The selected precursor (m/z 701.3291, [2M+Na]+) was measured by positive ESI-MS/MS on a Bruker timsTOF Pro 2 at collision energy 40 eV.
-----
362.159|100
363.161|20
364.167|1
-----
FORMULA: C18H21N5O2
FRAGMENTS: 362.159 C18H21N5NaO2+
